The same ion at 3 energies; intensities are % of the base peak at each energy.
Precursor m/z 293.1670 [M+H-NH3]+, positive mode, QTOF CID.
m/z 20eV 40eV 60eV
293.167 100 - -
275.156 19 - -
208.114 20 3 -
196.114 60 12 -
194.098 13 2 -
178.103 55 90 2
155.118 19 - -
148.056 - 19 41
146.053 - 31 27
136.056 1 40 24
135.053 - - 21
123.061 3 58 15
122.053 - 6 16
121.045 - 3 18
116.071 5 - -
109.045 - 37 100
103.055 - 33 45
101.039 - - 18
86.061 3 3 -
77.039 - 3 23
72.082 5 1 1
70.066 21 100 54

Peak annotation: 155.118 C8H15N2O+; 70.066 C4H8N+
Molecular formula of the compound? C16H27N3OS
SMILES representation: CC1(C)CCN(C(=O)NCCc2cscn2)CC(C)(C)C1
